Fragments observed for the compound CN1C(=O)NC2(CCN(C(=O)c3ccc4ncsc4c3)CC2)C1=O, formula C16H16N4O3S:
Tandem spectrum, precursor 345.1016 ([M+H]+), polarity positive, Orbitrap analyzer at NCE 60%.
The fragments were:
134.006 [33] C7H4NS+, 152.016 [18], 162.001 [100] C8H4NOS+, 162.012 [23]
